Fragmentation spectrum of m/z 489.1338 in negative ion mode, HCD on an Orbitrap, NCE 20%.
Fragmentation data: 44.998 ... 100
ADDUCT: [M+HCOO]-
NEUTRAL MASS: 444.1353
FORMULA: C25H21ClN4O2
SMILES: c1cc(C(=O)N2CC(n3cc(COc4ccccc4)nn3)C2)ccc1-c1cccc(Cl)c1
